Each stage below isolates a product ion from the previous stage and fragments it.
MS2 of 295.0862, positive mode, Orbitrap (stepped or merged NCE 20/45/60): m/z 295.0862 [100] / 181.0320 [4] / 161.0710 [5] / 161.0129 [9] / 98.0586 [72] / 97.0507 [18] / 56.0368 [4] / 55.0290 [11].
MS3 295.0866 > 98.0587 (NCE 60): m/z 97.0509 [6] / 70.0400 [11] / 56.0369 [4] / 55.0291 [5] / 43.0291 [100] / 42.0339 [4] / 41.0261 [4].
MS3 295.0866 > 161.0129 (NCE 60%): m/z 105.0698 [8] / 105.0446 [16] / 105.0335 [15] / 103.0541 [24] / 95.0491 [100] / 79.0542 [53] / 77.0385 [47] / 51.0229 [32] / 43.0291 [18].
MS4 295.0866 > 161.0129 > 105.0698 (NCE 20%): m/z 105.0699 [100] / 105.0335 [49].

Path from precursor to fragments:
C12H15N4O3S+ -(C9H9O3S)-> C3H6N4+
C12H15N4O3S+ -(C9H10O)-> C3H5N4O2S+
Adduct: [M+H]+
Formula: C12H14N4O3S
Smiles: c1cc2c(cc1S(=O)(=O)Nc1cnnn1C)CCCO2
